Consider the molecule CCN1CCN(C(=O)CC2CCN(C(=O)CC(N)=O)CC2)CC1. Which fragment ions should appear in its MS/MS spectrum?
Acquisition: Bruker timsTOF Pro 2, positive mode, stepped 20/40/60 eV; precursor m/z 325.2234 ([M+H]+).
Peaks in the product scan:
# dominant (> 30 %)
115.124 [C6H15N2+] 126.092 [C7H12NO+] 240.208 [C13H26N3O+] 266.187 [C14H24N3O2+] 308.197 [C16H26N3O3+] 325.224 [C16H29N4O3+]
# intermediate (5–30 %)
82.066 [C5H8N+] 113.108 [C6H13N2+]
Ion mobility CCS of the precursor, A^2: 168.5
